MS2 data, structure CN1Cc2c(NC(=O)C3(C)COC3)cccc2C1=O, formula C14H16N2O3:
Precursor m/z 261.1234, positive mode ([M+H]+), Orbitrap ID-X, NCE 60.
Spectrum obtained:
HIGH (>30%):
41.039 [C3H5+] 69.033 [C4H5O+] 132.044 [C8H6NO+] 146.096 [C10H12N+] 162.079 [C9H10N2O+] 172.076 [C11H10NO+] 189.066 [C10H9N2O2+] 231.113 [C13H15N2O2+]
MID (5-30%):
58.029 [C2H4NO+] 104.049 [C7H6N+] 118.065 [C8H8N+] 131.073 [C9H9N+] 134.060 [C8H8NO+] 135.044 144.081 [C10H10N+] 146.060 [C9H8NO+] 160.039 [C9H6NO2+] 161.071 [C9H9N2O+] 164.071 200.071 [C12H10NO2+]
